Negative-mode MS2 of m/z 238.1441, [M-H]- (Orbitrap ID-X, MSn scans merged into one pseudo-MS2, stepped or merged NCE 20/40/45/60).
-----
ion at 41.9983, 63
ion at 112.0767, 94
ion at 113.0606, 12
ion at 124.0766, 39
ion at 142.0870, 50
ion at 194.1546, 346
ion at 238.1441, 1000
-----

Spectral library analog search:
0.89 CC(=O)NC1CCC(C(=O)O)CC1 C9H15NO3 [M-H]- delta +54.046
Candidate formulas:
C8H22ClN5O (+0.4 ppm), C7H22N5O2P (+1.1 ppm), C11H23F2NS (-2.3 ppm), C13H21NO3 (-3.2 ppm), C6H18FN7O2 (+3.2 ppm)
What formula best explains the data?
C13H21NO3
Detected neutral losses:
CO2 (carbon dioxide) to 194.1546
Deduced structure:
O=C(O)C1CCC(NC(=O)C2CCCC2)CC1
